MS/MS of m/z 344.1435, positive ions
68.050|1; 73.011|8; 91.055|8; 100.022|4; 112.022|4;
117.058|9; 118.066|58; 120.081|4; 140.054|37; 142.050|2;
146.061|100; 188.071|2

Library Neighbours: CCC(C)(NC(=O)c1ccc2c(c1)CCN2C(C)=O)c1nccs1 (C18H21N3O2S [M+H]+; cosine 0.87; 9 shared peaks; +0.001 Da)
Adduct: [M+H]+
Candidate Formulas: C15H22FN3O3S (-1.1 ppm), C18H21N3O2S (+2.3 ppm), C15H19F2N3O4 (+5.4 ppm), C19H22NO3P (+7.3 ppm), C14H25Cl2F2N3 (-9.1 ppm); 60 CHNOPSFCl formulas within 10 ppm
Formula: C18H21N3O2S
Precursor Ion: C18H22N3O2S+
Fragments: 146.061 C9H8NO+; 140.054 C7H10NS+; 120.081 C8H10N+; 118.066 C8H8N+; 117.058 C8H7N+; 100.022 C4H6NS+; 91.055 C7H7+
Diagnostic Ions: 91.055 = benzyl/tropylium
Smiles: CC(=O)N1CCc2cc(C(=O)NC(C)(C)c3nc(C)cs3)ccc21
Instrument: Bruker timsTOF Pro 2
Collision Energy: 60 eV
Ccs: 188.2
